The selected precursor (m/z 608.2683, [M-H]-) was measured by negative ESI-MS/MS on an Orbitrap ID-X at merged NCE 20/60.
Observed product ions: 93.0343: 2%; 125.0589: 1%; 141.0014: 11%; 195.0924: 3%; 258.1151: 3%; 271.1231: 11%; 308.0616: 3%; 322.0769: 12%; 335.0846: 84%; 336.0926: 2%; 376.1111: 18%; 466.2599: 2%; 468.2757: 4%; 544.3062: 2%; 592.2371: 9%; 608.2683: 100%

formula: C35H39N5O3S
smiles: CCn1c(CCCc2ccc(-c3ccc(NS(=O)(=O)c4ccccc4)cn3)cc2)nn(Cc2ccc(C(C)(C)C)cc2)c1=O
